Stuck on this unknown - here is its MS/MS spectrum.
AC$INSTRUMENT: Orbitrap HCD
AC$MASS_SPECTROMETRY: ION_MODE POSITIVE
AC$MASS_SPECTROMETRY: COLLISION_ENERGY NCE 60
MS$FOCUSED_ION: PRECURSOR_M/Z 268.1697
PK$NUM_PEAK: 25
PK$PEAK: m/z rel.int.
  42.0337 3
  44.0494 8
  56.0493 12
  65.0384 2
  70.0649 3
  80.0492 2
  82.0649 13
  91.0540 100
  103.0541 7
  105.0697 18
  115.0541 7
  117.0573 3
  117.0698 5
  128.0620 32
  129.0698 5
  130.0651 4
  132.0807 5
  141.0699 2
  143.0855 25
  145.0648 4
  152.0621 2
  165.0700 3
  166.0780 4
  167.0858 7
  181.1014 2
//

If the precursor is [M+H]+, then M = 268.1697 - 1.0073 = 267.1624 Da.
Of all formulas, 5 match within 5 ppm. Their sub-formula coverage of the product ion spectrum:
C18H21NO +0.4 ppm, 100%
C8H19F2N7O +1.9 ppm, 38%
C15H22FNO2 -3.9 ppm, 65%
C18H21NO is favoured by the fragmentation data (+0.4 ppm; RDBE 9).
Formulas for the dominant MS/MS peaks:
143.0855 C11H11+, loss of C7H11NO
128.0620 C10H8+, loss of C8H14NO
105.0697 C8H9+, loss of C10H13NO
91.0540 C7H7+, loss of C11H15NO
82.0649 C5H8N+, loss of C13H14O
56.0493 C3H6N+, loss of C15H16O
44.0494 C2H6N+, loss of C16H16O
Which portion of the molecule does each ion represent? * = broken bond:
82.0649 *C1CCNCC1
The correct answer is Azacyclonol, C18H21NO, SMILES OC(c1ccccc1)(c1ccccc1)C1CCNCC1.
